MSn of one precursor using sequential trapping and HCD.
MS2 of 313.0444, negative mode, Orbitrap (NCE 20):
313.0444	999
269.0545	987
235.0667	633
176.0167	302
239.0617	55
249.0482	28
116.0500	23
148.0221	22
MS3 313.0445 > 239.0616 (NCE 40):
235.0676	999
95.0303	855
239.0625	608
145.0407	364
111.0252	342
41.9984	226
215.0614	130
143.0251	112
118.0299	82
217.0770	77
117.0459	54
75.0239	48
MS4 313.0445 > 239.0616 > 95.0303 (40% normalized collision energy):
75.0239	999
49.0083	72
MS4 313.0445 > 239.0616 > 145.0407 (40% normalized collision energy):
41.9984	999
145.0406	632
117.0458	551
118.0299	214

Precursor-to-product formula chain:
C16H10FN2O2S- -(C2H2OS)-> C14H8FN2O- -(C8H4N2O)-> C6H4F-
C16H10FN2O2S- -(C2H2OS)-> C14H8FN2O- -(C6H3F)-> C8H5N2O-
Adduct	[M-H]-
Formula	C16H11FN2O2S
Smiles	C1(=O)Nc2ccccc2C12SCC(=O)N2c1cccc(F)c1
